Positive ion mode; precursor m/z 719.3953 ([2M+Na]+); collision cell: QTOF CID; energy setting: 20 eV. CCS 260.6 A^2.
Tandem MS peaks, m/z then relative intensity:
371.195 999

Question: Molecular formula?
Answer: C19H28N2O4
